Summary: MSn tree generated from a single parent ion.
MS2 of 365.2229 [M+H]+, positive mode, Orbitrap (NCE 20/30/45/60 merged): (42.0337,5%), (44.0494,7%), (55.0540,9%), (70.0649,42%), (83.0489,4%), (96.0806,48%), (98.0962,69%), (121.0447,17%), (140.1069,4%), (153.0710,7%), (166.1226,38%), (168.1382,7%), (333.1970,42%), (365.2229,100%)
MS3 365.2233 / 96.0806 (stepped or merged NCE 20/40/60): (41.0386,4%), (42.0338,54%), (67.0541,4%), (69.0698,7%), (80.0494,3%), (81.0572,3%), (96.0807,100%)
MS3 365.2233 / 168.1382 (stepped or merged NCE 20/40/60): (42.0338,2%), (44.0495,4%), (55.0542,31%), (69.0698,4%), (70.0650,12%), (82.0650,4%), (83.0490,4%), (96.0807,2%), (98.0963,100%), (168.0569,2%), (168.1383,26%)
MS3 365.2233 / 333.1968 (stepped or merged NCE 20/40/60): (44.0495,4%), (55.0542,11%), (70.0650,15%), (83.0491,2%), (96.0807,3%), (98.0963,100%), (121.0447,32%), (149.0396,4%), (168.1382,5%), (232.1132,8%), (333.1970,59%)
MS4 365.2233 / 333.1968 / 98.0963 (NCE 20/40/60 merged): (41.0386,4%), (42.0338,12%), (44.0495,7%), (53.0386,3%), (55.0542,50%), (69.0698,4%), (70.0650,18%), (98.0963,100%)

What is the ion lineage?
C20H30FN2O3+, minus C14H20FNO3 gives C6H10N+
C20H30FN2O3+, minus C10H12FNO2 gives C10H18NO+
C20H30FN2O3+, minus CH4O gives C19H26FN2O2+, minus C13H14FNO2 gives C6H12N+
{"formula": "C20H29FN2O3", "smiles": "COC(C)(C(=O)NC1CCN(CC2CCOC2)CC1)c1ccccc1F"}
